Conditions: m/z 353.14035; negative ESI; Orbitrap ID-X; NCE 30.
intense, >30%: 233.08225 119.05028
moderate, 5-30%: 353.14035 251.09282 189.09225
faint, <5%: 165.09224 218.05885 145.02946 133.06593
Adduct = [M-H]-
Neutral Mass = 354.1467
Formula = C21H22O5
Fragments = 233.08225 C13H13O4-; 189.09225 C12H13O2-; 119.05028 C8H7O-
Class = Flavonoids / Flavans
Groups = ketone; phenol; methoxy; benzene ring; prenyl
Smiles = COc1cc(O)c(CC=C(C)C)c2c1C(=O)CC(c1ccc(O)cc1)O2
Name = Isoxanthohumol(Sophora)
Reported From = Humulus lupulus, Sophora flavescens, Megaselia flavescens
